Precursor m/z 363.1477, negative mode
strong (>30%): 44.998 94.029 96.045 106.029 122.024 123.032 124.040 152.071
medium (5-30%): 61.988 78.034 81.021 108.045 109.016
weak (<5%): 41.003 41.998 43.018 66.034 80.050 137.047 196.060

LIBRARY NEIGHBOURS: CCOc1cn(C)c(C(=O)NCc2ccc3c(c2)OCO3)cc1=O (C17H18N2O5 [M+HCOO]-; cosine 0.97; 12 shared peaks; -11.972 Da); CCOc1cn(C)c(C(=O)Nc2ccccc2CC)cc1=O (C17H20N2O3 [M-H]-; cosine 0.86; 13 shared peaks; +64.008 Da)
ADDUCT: [M+Cl]-
CANDIDATE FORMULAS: C19H24N2O3 (-1.2 ppm), C15H28F3O2P (+1.2 ppm), C13H25N6O2P (+1.9 ppm), C12H24N8OS (-3.3 ppm), C13H30Cl2N4O (-4.2 ppm); 19 CHNOPSFCl formulas within 5 ppm
FORMULA: C19H24N2O3
INSTRUMENT: Orbitrap ID-X
COLLISION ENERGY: NCE 60%
